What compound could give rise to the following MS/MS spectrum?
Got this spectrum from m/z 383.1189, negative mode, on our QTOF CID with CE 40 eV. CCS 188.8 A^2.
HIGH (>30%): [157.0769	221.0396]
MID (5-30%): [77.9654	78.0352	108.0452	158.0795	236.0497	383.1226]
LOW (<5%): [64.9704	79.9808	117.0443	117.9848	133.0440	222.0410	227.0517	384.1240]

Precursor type [M-H]-; M(neutral) = 383.1189 + 1.0073 = 384.1262 Da.
Of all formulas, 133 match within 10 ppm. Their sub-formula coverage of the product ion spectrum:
C10H22FN8O3PS +1.2 ppm, 99%
C19H20N4O3S +1.5 ppm, 99%
C16H21FN4O4S -1.5 ppm, 99%
Coverage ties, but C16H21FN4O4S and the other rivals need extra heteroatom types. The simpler C19H20N4O3S is right (+1.5 ppm; RDBE 12).
With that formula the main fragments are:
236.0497 C10H10N3O2S-, loss of C9H9NO
157.0769 C10H9N2-, loss of C9H10N2O3S
108.0452 C6H6NO-, loss of C13H13N3O2S
78.0352 C5H4N-, loss of C14H15N3O3S
77.9654 NO2S-, loss of C19H19N3O
Q: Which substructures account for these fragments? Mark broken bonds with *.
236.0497 *NS(=O)(=O)c1cnn(Cc2ccccc2)c1
157.0769 *c1cnn(Cc2ccccc2)c1
108.0452 *OC(*)c1cccnc1
78.0352 *c1cccnc1
So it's O=S(=O)(NC1CCOC1c1cccnc1)c1cnn(Cc2ccccc2)c1, which fits C19H20N4O3S.
